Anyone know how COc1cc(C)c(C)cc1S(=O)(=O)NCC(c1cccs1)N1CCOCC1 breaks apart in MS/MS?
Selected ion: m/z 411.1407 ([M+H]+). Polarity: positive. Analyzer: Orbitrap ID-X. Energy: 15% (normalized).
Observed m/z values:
88.076 | 27%
125.029 | 61%
140.016 | 18%
167.052 | 13%
183.047 | 57%
260.110 | 40%
324.072 | 100%
411.140 | 69%
